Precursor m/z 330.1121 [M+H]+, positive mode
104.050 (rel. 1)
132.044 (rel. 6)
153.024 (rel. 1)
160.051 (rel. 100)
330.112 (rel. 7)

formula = C16H16ClN5O
smiles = c1(NC(=O)c2ccc3c(c2)nnn3C)cc(Cl)ccc1NCC
instrument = Bruker timsTOF Pro 2
collision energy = 20 eV
ccs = 181.2
